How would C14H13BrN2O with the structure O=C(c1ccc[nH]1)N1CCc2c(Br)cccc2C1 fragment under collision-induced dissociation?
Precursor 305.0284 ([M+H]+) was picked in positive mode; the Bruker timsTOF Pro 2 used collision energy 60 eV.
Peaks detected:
- 116.0627:100
- 115.0550:83
- 94.0293:49
- 130.0652:33
- 104.0630:26
- 132.0580:23
- 159.0683:20
- 141.0585:15
Ion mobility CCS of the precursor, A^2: 159.9
